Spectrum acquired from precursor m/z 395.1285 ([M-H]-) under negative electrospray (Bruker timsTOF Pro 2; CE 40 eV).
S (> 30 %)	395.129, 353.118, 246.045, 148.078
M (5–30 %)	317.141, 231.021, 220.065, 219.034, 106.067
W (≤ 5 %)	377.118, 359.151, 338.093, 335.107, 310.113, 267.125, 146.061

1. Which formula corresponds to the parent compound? C21H21ClN4O2
2. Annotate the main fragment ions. 353.118 C19H18ClN4O-, 246.045 C12H9ClN3O-, 220.065 C11H11ClN3-, 148.078 C9H10NO-, 106.067 C7H8N-
3. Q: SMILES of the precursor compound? c1(Cl)ccc(-n2nc(C)c(C)c2NC(=O)c2cc(NC(C)=O)ccc2C)cc1
